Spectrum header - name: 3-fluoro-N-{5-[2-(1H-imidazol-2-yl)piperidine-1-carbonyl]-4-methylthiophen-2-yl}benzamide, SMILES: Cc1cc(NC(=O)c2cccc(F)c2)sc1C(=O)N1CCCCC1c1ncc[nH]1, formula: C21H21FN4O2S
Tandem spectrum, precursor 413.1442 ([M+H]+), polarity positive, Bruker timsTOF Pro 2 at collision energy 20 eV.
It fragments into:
84.0812 = 0.06 "C5H10N+"
152.1188 = 0.78 "C8H14N3+"
178.0979 = 0.02 "C9H12N3O+"
262.0338 = 1.00 "C13H9FNO2S+"
413.1456 = 0.41 "C21H22FN4O2S+"
Ion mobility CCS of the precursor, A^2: 203.7
